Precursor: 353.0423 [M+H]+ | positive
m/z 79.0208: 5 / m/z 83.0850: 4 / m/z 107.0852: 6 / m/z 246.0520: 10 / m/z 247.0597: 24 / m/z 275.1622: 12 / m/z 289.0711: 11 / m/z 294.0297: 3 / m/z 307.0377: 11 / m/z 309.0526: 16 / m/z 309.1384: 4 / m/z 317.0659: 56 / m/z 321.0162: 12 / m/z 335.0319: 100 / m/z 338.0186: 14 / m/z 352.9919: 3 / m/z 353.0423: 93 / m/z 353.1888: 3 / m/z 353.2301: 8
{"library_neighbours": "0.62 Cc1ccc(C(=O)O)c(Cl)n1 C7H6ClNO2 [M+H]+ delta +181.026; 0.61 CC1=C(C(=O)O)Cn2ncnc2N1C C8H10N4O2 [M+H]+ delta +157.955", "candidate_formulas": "C16H13ClO7 (+0.1 ppm), C10H16F3O6PS (-2.0 ppm), C9H19Cl2N2O6P (-2.1 ppm), C15H11ClF2N4S (-3.1 ppm), C10H8N8O5S (+3.4 ppm); 76 CHNOPSFCl formulas within 5 ppm", "formula": "C16H13ClO7", "fragments": "338.0186 C15H11ClO7+, 335.0319 C16H12ClO6+, 321.0162 C15H10ClO6+, 317.0659 C16H13O7+, 309.0526 C15H14ClO5+, 307.0377 C15H12ClO5+, 289.0711 C15H13O6+, 247.0597 C13H11O5+", "neutral_losses": "CH3 (a methyl radical) to 338.0186, H2O (water) to 335.0319, CH4O (methanol) to 321.0162, ClH (hydrogen chloride) to 317.0659", "rdbe": "10", "class": "Phenylpropanoids and polyketides > Isocoumarins and derivatives", "np_class": "Shikimates and Phenylpropanoids > Coumarins", "smiles": "COC1=C(Cl)C(C)(O)c2c(oc(=O)c3c(O)cc(OC)cc23)C1=O", "name": "(1R)-2-chloro-1,7-dihydroxy-3,9-dimethoxy-1-methylbenzo[c]chromene-4,6-dione", "reported_from": "Rhizopycnis vagum", "instrument": "Orbitrap ID-X", "collision_energy": "NCE 20%"}
